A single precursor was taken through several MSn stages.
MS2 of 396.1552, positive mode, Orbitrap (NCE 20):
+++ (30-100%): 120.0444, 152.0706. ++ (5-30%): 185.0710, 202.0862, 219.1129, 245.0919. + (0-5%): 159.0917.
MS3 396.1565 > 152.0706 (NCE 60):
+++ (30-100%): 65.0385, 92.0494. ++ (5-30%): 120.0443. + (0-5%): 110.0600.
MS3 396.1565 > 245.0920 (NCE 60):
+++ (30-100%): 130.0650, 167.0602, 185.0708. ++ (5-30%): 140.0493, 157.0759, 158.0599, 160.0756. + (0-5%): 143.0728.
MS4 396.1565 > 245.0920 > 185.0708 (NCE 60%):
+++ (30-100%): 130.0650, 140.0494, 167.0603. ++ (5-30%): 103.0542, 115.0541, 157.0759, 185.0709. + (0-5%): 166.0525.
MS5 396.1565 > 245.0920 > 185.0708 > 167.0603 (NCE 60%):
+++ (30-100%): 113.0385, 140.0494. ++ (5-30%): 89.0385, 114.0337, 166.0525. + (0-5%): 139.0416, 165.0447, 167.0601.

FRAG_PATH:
C21H22N3O5+ -(C13H12N2O3)-> C8H10NO2+
C21H22N3O5+ -(C8H9NO2)-> C13H13N2O3+ -(C2H4O2)-> C11H9N2O+ -(H2O)-> C11H7N2+
Adduct: [M+H]+. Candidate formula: C21H21N3O5. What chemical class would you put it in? Organic acids and derivatives > Carboxylic acids and derivatives. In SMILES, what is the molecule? COC(=O)c1ccccc1NC(=O)NC(Cc1c[nH]c2ccccc12)C(=O)OC.
